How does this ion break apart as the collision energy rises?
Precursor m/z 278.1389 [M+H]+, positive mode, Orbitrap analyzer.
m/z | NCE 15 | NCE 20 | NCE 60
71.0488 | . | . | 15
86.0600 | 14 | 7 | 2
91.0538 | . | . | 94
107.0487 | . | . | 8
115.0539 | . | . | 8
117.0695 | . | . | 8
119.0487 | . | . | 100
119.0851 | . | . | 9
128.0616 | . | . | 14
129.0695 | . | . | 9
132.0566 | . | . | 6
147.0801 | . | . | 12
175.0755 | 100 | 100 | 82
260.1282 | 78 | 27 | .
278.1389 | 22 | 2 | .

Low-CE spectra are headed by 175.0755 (C11H11O2+); high-CE spectra are headed by 119.0487 (C8H7O+).
- Which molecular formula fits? C15H19NO4
- Candidate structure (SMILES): CC(CNC(=O)c1cccc(C2CCOC2)c1)C(=O)O
